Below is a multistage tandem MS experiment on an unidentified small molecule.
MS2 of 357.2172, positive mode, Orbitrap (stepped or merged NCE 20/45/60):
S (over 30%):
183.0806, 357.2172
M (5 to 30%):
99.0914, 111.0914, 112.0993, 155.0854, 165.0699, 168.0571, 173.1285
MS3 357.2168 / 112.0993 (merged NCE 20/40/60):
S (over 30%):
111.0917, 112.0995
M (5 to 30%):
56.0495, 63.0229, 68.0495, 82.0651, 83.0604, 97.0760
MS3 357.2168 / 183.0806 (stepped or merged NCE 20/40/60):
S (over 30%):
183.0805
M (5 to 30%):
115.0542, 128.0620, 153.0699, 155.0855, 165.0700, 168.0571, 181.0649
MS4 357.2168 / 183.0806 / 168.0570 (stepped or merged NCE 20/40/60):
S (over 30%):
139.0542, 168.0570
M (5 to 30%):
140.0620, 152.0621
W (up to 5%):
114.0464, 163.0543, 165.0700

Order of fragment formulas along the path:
C21H29N2O3+, minus C15H17O3 gives C6H12N2+
C21H29N2O3+, minus C8H18N2O2 gives C13H11O+, minus CH3 gives C12H8O+
{"adduct": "[M+H]+", "formula": "C21H28N2O3", "class": "Benzene and substituted derivatives / Diphenylethers", "smiles": "OCCOCCN1CCN(Cc2cccc(Oc3ccccc3)c2)CC1"}
